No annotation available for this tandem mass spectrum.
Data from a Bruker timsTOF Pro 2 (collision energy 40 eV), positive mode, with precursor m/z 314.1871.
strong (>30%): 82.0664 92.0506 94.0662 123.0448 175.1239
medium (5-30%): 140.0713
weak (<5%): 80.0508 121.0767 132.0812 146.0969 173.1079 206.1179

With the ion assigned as [M+H]+, the free molecule has mass 314.1871 - 1.0073 = 313.1798.
Mass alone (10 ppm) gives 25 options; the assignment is C18H23N3O2, error +2.5 ppm, RDBE 9.
Assigned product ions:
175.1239 C11H15N2+, loss of C7H9NO2
140.0713 C7H10NO2+, loss of C11H14N2
123.0448 C7H7O2+, loss of C11H17N3
121.0767 C7H9N2+, loss of C11H15NO2
94.0662 C6H8N+, loss of C12H16N2O2
92.0506 C6H6N+, loss of C12H18N2O2
82.0664 C5H8N+, loss of C13H16N2O2
For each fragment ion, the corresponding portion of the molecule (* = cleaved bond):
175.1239 *C1CCN(Cc2cccnc2)CC1
140.0713 *NC(=O)c1oc(C)cc1C
123.0448 *C(=O)c1oc(C)cc1C
94.0662 *Cc1cccnc1
Correct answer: Cc1cc(C)c(C(=O)NC2CCN(Cc3cccnc3)CC2)o1 with formula C18H23N3O2
